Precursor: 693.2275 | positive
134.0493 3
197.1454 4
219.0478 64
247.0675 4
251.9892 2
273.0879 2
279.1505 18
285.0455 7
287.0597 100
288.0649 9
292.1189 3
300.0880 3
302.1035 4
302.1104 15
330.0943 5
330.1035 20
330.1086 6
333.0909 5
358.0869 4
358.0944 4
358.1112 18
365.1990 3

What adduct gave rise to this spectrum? [2M+Na]+
MONOISOTOPIC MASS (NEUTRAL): 335.1194
State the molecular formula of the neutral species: C15H15F2N5O2
What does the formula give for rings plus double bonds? 10
Molecular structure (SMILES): CN(C)C(=O)c1cn(C2CCN(c3c(F)cccc3F)C2=O)nn1
Instrument: Bruker timsTOF Pro 2
CE: 60 eV
Collision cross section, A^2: 250.2
